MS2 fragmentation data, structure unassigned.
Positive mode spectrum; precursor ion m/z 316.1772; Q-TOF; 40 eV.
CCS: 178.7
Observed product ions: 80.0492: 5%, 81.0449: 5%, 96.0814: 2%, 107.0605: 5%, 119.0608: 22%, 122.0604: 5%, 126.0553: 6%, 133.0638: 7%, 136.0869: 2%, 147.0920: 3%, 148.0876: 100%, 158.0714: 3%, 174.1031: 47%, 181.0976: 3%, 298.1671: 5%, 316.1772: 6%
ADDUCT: [M+H]+
PRECURSOR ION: C16H22N5O2+
FRAGMENTS: 298.1671 C16H20N5O+; 174.1031 C10H12N3+; 148.0876 C8H10N3+; 126.0553 C6H8NO2+; 119.0608 C7H7N2+; 107.0605 C6H7N2+; 81.0449 C4H5N2+; 80.0492 C5H6N+
FORMULA: C16H21N5O2
RDBE: 9
GROUPS: amide, lactam, aniline nitrogen, pyrimidine
SMILES: CNC(=O)C1CC(=O)N(C2CN(c3ccnc(C4CC4)n3)C2)C1
